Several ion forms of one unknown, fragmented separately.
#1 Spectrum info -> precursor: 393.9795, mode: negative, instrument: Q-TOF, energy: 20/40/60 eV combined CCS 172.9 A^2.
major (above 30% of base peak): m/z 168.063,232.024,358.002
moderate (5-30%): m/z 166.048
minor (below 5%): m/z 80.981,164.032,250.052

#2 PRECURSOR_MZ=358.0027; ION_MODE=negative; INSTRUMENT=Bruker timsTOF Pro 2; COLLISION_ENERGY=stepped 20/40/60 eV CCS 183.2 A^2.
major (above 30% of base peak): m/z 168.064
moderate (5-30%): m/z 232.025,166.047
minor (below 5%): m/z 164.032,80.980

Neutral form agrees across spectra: 359.0101 from 393.9795 as [M+Cl]-, 359.0100 from 358.0027 as [M-H]-.
- Based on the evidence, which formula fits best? C14H11F2NO4S2
- Major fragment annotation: from the [M+Cl]- precursor, 358.002 C14H10F2NO4S2-, 232.024 C9H8F2NO2S-, 168.063 C9H8F2N-, 166.048 C9H6F2N-
- Which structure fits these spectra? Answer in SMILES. O=C(O)c1csc(S(=O)(=O)N2CCCc3c(F)cc(F)cc32)c1
